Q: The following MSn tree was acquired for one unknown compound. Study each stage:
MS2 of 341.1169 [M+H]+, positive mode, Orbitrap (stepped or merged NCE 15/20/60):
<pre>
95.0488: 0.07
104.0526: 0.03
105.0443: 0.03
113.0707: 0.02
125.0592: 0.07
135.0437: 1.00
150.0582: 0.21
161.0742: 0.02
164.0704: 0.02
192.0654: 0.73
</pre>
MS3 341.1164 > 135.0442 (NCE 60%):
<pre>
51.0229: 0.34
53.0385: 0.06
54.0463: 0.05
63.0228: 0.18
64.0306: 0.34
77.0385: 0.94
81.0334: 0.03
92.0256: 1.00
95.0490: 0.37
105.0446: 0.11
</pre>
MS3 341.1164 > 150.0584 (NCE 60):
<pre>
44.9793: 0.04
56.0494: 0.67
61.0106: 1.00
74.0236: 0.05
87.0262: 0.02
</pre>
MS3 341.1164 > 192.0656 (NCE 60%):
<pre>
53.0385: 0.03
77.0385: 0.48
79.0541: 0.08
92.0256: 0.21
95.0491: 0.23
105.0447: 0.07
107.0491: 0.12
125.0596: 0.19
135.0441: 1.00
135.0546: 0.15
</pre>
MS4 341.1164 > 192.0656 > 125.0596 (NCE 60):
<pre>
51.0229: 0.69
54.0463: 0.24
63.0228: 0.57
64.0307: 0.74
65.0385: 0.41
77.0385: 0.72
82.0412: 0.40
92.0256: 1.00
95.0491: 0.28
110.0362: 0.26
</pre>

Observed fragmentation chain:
C15H21N2O5S+ -(C7H14N2O3S)-> C8H7O2+
C15H21N2O5S+ -(C10H9NO3)-> C5H12NO2S+
C15H21N2O5S+ -(C5H11NO2S)-> C10H10NO3+
Q: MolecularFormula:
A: C15H20N2O5S
Q: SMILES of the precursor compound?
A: COc1ccc(C(=O)NCC(=O)NC(CCSC)C(=O)O)cc1
